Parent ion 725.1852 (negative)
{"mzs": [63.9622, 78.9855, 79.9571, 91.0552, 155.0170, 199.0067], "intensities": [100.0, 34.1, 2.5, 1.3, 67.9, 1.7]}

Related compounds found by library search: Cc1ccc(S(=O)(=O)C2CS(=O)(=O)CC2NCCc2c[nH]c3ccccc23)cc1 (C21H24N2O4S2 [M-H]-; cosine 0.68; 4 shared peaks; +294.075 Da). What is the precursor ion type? [M+HCOO]-. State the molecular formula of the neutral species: C34H36N2O9S2. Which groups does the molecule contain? ester, methoxy, aniline nitrogen, sulfonamide, benzene ring. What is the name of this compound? PTP1B-IN-2. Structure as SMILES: COC(=O)CN(c1ccc(CN(c2ccc(OCc3ccc(C)cc3)c(C(=O)OC)c2)S(=O)(=O)Cc2ccccc2)cc1)S(C)(=O)=O. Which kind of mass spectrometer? Orbitrap ID-X, MSn scans merged into one pseudo-MS2. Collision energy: merged NCE 15/20/40/60.
